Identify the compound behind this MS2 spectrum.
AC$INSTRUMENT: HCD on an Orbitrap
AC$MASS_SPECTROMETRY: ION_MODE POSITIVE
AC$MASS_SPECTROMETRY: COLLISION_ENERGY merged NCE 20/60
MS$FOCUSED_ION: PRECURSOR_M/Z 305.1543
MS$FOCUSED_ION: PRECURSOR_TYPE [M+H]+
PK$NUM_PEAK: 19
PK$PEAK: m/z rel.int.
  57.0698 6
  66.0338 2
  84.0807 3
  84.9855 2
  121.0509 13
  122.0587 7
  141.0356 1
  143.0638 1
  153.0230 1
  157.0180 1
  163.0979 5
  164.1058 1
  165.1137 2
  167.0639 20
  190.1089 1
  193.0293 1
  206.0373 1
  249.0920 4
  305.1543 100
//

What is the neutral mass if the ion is [M+H]+? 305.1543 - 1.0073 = 304.1470 Da.
5 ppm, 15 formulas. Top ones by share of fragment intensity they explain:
C14H20N6S 0.0 ppm, 98%
C11H18F2N6O2 +3.6 ppm, 53%
C11H21FN6OS -3.7 ppm, 89%
C14H20N6S accounts for the largest share of fragment intensity and is selected (0.0 ppm, RDBE 8).
Observed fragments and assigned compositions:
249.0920 C10H13N6S+, loss of butene (C4H8)
57.0698 C4H9+, loss of C10H12N6S; butyl cation
Confirmed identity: 3-tert-butyl-6-(3-isobutyl-1H-pyrazol-5-yl)[1,2,4]triazolo[3,4-b][1,3,4]thiadiazole, C14H20N6S, CC(C)Cc1cc(-c2nn3c(C(C)(C)C)nnc3s2)n[nH]1
